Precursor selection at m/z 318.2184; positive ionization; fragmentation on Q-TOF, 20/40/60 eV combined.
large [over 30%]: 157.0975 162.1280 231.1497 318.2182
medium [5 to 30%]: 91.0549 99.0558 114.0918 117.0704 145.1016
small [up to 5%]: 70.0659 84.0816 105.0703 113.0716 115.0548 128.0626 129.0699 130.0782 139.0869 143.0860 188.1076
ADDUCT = [M+H]+
NEUTRAL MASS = 317.2103
PRECURSOR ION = C18H28N3O2+
FRAGMENTS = 231.1497 C14H19N2O+, 162.1280 C11H16N+, 157.0975 C7H13N2O2+, 114.0918 C6H12NO+, 91.0549 C7H7+
NEUTRAL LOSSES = C4H9NO (morpholine) to 231.1497
DIAGNOSTIC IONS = 91.0549 = benzyl/tropylium
FORMULA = C18H27N3O2
RDBE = 7
GROUPS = tertiary amine; urea; benzene ring; morpholine; pyrrolidine
SMILES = O1CCN(CCNC(=O)N2CCC(Cc3ccccc3)C2)CC1
